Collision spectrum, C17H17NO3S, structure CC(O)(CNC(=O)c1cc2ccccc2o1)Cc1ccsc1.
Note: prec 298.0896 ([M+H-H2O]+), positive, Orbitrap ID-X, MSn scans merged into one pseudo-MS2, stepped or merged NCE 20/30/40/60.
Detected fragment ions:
m/z: 44.9793 | I: 7
m/z: 53.0385 | I: 9 (C4H5+)
m/z: 58.9949 | I: 11
m/z: 63.0228 | I: 10
m/z: 77.0385 | I: 5 (C6H5+)
m/z: 89.0384 | I: 55 (C7H5+)
m/z: 91.0540 | I: 8 (C7H7+)
m/z: 93.0697 | I: 8
m/z: 95.0490 | I: 9
m/z: 97.0104 | I: 47 (C5H5S+)
m/z: 103.0540 | I: 9 (C8H7+)
m/z: 137.0417 | I: 100 (C8H9S+)
m/z: 145.0283 | I: 49 (C9H5O2+)
m/z: 174.0550 | I: 18 (C10H8NO2+)
m/z: 298.0906 | I: 11 (C17H16NO2S+)
